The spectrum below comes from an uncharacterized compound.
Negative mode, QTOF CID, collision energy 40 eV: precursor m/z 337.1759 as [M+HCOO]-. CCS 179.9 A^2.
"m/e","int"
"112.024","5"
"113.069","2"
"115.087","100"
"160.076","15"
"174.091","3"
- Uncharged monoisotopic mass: 292.1787
- What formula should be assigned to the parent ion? C17H25N2O5-
- Exercise: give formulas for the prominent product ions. 160.076 C10H10NO-; 115.087 C5H11N2O-
- Which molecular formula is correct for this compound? C16H24N2O3
- Does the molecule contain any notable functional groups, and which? amide, methoxy, benzene ring
- Give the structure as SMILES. CCC(NC(=O)CC(C)c1ccccc1OC)C(=O)NC
- Identity: 2-[3-(2-methoxyphenyl)butanamido]-N-methylbutanamide
